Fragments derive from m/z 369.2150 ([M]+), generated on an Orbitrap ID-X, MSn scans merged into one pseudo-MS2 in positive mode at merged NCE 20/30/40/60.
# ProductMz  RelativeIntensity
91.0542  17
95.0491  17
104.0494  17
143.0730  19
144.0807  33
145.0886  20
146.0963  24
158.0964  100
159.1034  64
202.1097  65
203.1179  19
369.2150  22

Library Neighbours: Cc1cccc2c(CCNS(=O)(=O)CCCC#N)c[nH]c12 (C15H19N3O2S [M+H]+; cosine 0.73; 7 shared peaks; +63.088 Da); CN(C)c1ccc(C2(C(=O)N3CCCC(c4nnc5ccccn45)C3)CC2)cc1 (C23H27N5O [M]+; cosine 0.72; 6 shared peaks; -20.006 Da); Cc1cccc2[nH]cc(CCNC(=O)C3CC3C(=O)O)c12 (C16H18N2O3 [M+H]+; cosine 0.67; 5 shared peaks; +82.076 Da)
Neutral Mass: 369.2165
Formula: C20H27N5O2
Fragments: 203.1179 C12H15N2O+, 159.1034 C11H13N+, 158.0964 C11H12N+, 146.0963 C10H12N+, 145.0886 C10H11N+, 144.0807 C10H10N+, 143.0730 C10H9N+, 95.0491 C6H7O+
Groups: aniline nitrogen, urea, benzene ring, piperidine, pyrrolidine
Smiles: C1C(c2nc(C)no2)CCCN1C(=O)NCC1CCN(c2ccccc2)C1
